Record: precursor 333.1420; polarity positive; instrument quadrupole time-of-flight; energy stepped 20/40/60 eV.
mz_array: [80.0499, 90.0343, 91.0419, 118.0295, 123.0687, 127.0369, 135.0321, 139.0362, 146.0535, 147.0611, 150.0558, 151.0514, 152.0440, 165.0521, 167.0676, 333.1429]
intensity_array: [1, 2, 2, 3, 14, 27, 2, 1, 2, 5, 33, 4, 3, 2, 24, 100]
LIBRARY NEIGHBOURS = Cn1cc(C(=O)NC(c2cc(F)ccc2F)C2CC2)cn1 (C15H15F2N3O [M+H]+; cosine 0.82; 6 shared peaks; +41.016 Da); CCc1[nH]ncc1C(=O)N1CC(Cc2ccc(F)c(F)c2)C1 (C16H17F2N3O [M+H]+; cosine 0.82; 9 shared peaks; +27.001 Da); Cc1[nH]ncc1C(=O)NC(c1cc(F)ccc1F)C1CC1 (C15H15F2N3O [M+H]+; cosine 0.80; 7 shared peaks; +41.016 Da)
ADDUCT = [M+H]+
CANDIDATE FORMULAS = C18H18F2N2O2 (+3.3 ppm), C15H25ClN2O2S (+6.6 ppm), C12H23ClF2N2O4 (+9.9 ppm); 60 CHNOPSFCl formulas within 10 ppm
FORMULA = C18H18F2N2O2
RDBE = 10
SMILES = COc1ccc(CC(=O)N2CCCC2c2ccc(F)c(F)c2)nc1
